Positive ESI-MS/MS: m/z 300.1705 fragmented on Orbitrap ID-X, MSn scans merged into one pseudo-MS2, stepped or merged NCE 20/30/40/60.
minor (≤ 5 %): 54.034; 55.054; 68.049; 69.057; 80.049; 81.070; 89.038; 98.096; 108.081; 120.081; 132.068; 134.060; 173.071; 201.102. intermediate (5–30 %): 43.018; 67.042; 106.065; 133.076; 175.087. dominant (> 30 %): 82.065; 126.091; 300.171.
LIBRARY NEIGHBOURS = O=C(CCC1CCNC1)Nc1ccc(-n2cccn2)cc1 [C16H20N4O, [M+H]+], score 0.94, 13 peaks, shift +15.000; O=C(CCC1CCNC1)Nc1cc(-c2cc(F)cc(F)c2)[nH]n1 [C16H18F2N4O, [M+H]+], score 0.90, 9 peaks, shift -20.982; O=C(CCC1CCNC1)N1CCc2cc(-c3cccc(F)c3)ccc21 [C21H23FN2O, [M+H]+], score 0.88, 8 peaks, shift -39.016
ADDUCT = [M+H]+
FORMULA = C17H21N3O2
PRECURSOR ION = C17H22N3O2+
GROUPS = amide, secondary amine, benzene ring, pyrrolidine
SMILES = Cc1ncc(-c2ccc(NC(=O)CCC3CCNC3)cc2)o1
